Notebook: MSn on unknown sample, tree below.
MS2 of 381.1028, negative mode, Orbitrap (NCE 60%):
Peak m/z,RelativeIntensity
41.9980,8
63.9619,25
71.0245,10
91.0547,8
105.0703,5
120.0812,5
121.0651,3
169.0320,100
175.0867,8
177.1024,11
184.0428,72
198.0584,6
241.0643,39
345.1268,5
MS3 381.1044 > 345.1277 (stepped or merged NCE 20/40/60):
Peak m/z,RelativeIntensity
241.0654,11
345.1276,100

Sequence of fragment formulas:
C18H22ClN2O3S- -(ClH)-> C18H21N2O3S-
ADDUCT: [M+Cl]-
FORMULA: C18H22N2O3S
SMILES: c1(C)ccc(C)c(S(=O)(=O)NCC(=O)NCCc2ccccc2)c1
